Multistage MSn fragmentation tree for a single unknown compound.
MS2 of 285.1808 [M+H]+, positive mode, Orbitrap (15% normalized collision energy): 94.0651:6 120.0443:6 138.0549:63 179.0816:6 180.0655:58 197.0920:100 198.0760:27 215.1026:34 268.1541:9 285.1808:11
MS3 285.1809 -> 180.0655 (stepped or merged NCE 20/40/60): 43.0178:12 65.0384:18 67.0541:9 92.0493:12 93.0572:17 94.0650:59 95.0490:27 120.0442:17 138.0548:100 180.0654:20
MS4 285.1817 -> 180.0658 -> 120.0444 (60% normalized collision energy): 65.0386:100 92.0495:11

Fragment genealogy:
C14H25N2O4+ -(C5H15NO)-> C9H10NO3+ -(C2H4O2)-> C7H6NO+
Q: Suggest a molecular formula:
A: C14H24N2O4
Q: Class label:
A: Carboxylic acids and derivatives / Amino acids, peptides, and analogues
Q: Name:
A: Oseltamivir acid
Q: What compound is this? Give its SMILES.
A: CCC(CC)OC1C=C(C(=O)O)CC(N)C1NC(C)=O
